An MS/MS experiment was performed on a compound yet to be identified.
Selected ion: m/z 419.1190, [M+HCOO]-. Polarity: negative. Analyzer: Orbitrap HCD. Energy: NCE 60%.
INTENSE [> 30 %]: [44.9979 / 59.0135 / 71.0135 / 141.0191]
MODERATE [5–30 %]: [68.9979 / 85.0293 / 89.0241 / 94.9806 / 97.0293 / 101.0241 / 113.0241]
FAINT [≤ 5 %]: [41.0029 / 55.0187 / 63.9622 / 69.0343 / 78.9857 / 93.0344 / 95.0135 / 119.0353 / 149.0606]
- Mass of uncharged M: 374.1213
- What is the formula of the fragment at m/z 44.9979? CHO2-
- If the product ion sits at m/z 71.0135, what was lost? C14H20O10
- Class-specific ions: 113.0241 = hexuronic-acid or hexose ring fragment, 59.0135 = acetate or sugar cross-ring ion
- Chemical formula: C16H22O10
- Assigned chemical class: Carbohydrates and carbohydrate conjugates
- Identity: Swertiamarin
- SMILES: C=CC1C(OC2OC(CO)C(O)C(O)C2O)OC=C2C(=O)OCCC21O
